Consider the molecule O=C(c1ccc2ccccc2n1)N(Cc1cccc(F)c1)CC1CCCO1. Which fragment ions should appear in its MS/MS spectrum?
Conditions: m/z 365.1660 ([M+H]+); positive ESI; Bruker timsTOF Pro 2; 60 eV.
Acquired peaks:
       m/z  INTENSITY
   83.0292         17
  101.0389          4
  109.0452        100
  128.0500         56
CCS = 185.6
